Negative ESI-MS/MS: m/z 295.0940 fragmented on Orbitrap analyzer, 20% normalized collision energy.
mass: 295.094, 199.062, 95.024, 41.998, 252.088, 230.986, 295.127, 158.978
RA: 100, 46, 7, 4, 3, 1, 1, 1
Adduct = [M-H]-
Candidate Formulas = C11H16ClF3N4 (-1.0 ppm), C14H12N6O2 (-3.0 ppm), C11H21O7P (-4.1 ppm), C15H21O2PS (+4.4 ppm); 22 CHNOPSFCl formulas within 5 ppm
Formula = C14H12N6O2
Fragments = 199.062 C10H7N4O-; 95.024 C4H3N2O-; 41.998 CNO-
Smiles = Cc1nc(-c2cccc(NC(=O)c3ccc(=O)[nH]n3)c2)n[nH]1
